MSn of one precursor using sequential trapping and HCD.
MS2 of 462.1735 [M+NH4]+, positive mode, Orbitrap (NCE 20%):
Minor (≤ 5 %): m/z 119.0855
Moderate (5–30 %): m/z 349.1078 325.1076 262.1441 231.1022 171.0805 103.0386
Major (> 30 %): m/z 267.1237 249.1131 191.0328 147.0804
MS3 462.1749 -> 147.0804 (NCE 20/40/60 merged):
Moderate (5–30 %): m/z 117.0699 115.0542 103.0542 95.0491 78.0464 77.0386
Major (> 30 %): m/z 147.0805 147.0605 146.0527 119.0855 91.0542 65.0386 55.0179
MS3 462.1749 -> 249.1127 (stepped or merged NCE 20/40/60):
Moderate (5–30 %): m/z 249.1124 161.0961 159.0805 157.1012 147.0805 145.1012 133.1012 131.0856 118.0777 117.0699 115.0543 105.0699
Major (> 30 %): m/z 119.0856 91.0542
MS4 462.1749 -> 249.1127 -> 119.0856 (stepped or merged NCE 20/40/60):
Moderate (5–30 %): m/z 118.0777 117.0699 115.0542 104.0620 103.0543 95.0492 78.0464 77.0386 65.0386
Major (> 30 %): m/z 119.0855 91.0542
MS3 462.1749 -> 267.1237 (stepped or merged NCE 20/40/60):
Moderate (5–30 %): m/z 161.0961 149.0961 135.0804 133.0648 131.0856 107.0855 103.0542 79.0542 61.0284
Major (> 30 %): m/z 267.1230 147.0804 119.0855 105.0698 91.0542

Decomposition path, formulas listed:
C24H29FNO5S+ -(C14H18FNO4S)-> C10H11O+
C24H29FNO5S+ -(C10H12FNOS)-> C14H17O4+ -(C5H6O4)-> C9H11+
C24H29FNO5S+ -(C10H10FNS)-> C14H19O5+
{"formula": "C24H25FO5S", "class": "Organic oxygen compounds > Organooxygen compounds > Carbohydrates and carbohydrate conjugates", "smiles": "Cc1ccc(C2OC(CO)C(O)C(O)C2O)cc1Cc1ccc(-c2ccc(F)cc2)s1", "name": "Canagliflozin"}
